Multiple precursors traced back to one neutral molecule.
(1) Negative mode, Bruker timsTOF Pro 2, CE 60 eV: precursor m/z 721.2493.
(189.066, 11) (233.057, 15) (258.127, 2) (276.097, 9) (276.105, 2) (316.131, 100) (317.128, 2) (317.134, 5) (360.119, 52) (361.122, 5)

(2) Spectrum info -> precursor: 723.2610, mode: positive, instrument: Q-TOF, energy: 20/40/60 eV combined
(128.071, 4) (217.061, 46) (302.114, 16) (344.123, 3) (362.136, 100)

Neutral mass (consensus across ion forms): 361.1283 from 721.2493 as [2M-H]-, 361.1269 from 723.2610 as [2M+H]+
formula: C17H19N3O6
fragments: from the [2M+H]+ precursor, 362.136 C17H20N3O6+; 302.114 C15H16N3O4+; 217.061 C11H9N2O3+; 128.071 C6H10NO2+
smiles: CCn1c(=O)[nH]c2cc(C(=O)N3CCOC(CC(=O)O)C3)ccc2c1=O
